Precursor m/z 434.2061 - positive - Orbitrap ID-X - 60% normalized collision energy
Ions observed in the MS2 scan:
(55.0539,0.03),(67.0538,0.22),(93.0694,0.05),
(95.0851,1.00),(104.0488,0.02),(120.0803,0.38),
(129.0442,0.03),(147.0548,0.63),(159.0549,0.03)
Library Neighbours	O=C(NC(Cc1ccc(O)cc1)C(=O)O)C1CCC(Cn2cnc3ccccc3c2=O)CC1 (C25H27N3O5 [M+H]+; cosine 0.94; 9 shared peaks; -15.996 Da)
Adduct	[M+H]+
Neutral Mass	433.2002
Formula	C25H27N3O4
Precursor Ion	C25H28N3O4+
Fragments	147.0548 C8H7N2O+; 120.0803 C8H10N+; 95.0851 C7H11+
Smiles	c1ccccc1CC(NC(=O)C1CCC(Cn2cnc3ccccc3c2=O)CC1)C(=O)O
